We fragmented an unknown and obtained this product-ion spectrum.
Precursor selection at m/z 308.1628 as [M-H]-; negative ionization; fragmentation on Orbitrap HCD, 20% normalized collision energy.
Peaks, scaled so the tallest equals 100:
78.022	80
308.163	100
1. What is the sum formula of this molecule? C16H19N7
2. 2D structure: c1ccc(CN2CCC(Nc3ccc4nnnn4n3)CC2)cc1
